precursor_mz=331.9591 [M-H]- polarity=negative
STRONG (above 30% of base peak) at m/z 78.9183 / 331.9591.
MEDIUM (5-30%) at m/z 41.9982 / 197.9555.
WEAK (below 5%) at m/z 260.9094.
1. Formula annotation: C11H12BrNO4S
2. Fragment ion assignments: 197.9555 C7H5BrNO-, 78.9183 Br-, 41.9982 CNO-
3. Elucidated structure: c1(C(=O)NS(=O)(=O)C2CCOC2)ccc(Br)cc1
4. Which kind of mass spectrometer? Orbitrap ID-X, MSn scans merged into one pseudo-MS2
5. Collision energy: NCE 20/40/45/60 merged
